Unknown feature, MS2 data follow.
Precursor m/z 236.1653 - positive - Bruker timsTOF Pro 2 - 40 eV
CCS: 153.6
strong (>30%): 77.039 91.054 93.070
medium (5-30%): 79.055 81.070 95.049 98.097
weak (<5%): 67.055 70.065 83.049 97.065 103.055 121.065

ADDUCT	[M+H-H2O]+
FORMULA	C14H23NO3
GROUPS	amide; alcohol
SMILES	CN(CC1(CO)CC1)C(=O)C1CC12CCOCC2
